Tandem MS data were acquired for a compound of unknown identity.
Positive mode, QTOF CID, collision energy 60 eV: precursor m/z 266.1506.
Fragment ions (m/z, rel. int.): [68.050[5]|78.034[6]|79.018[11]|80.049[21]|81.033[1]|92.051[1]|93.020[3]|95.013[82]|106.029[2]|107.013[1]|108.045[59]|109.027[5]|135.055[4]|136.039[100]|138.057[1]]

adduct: [M+H]+
precursor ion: C13H20N3O3+
fragments: 136.039 C7H6NO2+; 108.045 C6H6NO+; 80.049 C5H6N+; 79.018 C5H3O+; 78.034 C5H4N+
formula: C13H19N3O3
smiles: Cn1cc(C(=O)NCCN2CCOCC2)ccc1=O
name: 1-methyl-N-[2-(morpholin-4-yl)ethyl]-6-oxo-1,6-dihydropyridine-3-carboxamide
